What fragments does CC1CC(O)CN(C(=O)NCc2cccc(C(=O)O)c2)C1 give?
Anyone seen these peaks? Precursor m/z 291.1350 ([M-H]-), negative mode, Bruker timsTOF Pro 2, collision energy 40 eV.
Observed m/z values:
intense [>30%] | 92.0506; 94.0660; 96.0817; 104.0503; 112.0768; 132.0445
moderate [5-30%] | 78.0353; 110.0612
CCS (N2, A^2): 168.0
